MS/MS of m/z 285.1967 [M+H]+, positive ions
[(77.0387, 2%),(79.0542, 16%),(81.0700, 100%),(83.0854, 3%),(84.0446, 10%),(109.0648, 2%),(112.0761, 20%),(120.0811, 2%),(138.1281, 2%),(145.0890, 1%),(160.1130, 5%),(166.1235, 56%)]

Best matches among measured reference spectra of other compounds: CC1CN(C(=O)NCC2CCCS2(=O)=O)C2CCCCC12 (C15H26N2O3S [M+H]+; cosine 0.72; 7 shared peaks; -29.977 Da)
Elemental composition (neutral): C18H24N2O
Molecular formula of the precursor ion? C18H25N2O+
Major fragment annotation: 166.1235 C10H16NO+, 160.1130 C11H14N+, 112.0761 C6H10NO+, 84.0446 C4H6NO+, 81.0700 C6H9+, 79.0542 C6H7+
Identify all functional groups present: amide, aniline nitrogen, benzene ring
Molecular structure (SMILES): CC(CNC(=O)C1CC=CCC1)N1CCc2ccccc21
Instrument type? Bruker timsTOF Pro 2
CE: 40 eV
Collision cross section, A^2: 170.2
